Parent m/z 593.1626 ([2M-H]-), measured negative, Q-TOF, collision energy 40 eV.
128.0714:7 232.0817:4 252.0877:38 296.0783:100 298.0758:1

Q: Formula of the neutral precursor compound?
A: C11H17F2NO4S
Q: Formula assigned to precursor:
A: C22H33F4N2O8S2-
Q: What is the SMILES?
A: O=C(O)C1CCCN(S(=O)(=O)CC2CC(F)(F)C2)C1
Q: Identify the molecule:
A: 1-[(3,3-difluorocyclobutyl)methanesulfonyl]piperidine-3-carboxylic acid
